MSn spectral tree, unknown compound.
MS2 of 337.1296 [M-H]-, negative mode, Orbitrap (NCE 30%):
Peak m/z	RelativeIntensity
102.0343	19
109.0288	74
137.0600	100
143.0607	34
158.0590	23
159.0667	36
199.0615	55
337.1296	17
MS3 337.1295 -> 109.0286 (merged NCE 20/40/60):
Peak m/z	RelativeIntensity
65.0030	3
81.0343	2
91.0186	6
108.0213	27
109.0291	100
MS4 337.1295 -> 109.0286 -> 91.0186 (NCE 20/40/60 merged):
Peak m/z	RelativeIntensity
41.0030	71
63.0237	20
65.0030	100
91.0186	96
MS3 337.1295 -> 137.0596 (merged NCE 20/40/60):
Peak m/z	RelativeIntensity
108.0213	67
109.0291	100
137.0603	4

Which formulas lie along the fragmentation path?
C18H17N4O3- -(C12H12N4O)-> C6H5O2- -(H2O)-> C6H3O-
Q: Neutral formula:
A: C18H18N4O3
Q: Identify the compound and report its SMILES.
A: CCOc1ccccc1OCC(=O)NN=C1N=C(N)c2ccccc21
